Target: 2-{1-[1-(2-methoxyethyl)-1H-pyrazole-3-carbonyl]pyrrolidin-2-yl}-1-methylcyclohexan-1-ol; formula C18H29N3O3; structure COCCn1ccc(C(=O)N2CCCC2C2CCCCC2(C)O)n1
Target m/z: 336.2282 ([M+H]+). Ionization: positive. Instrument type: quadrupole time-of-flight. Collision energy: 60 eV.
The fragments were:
[
153.067,999;
95.025,518;
121.040,81;
109.040,53;
93.045,25
]
CCS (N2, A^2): 182.1
